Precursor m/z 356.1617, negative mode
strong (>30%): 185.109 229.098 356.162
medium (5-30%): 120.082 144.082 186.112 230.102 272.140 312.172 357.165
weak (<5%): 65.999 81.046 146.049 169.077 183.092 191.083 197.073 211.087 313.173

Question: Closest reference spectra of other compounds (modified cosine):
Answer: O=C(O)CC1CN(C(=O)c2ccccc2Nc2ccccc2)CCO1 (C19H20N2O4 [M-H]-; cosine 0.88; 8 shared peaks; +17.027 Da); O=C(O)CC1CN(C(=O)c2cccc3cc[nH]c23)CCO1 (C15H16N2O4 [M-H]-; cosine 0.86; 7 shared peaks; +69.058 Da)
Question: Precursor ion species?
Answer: [M-H]-
Question: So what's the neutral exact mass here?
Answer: 357.1689
Question: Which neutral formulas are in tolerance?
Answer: C19H23N3O4 (+0.3 ppm), C10H22F3N9S (+5.3 ppm), C22H25ClFN (+8.5 ppm); 54 CHNOPSFCl formulas within 10 ppm
Question: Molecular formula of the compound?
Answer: C19H23N3O4
Question: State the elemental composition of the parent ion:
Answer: C19H22N3O4-
Question: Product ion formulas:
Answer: 312.172 C18H22N3O2-; 272.140 C15H18N3O2-; 185.109 C12H13N2-
Question: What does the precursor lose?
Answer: CO2 (carbon dioxide) to 312.172
Question: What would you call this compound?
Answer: 2-{4-[1-(2,5-dimethylphenyl)-5-methyl-1H-pyrazole-4-carbonyl]morpholin-2-yl}acetic acid
Question: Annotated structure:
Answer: Cc1ccc(C)c(-n2ncc(C(=O)N3CCOC(CC(=O)O)C3)c2C)c1
Question: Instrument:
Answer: Bruker timsTOF Pro 2
Question: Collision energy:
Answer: stepped 20/40/60 eV
Question: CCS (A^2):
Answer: 185.7
